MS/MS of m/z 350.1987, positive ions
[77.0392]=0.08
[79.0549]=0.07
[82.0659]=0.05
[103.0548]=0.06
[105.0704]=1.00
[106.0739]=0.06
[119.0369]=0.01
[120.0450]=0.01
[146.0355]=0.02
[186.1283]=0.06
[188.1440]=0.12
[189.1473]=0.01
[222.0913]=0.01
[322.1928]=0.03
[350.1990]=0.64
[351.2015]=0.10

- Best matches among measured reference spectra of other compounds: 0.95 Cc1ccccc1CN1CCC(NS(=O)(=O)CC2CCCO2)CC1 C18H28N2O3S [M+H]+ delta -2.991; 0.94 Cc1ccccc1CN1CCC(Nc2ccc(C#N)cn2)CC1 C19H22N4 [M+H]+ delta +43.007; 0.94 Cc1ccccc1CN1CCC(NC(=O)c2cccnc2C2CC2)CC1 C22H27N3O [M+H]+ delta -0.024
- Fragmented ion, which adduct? [M+H]+
- Monoisotopic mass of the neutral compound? 349.1903
- Which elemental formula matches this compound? C20H23N5O
- Telltale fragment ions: 77.0392 = phenyl
- What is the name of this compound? N-{1-[(3-methylphenyl)methyl]piperidin-4-yl}-1H-1,2,3-benzotriazole-7-carboxamide
- Output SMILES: N(C(=O)c1cccc2nn[nH]c12)C1CCN(Cc2cccc(C)c2)CC1
- MS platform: Bruker timsTOF Pro 2
- CE: 20/40/60 eV combined
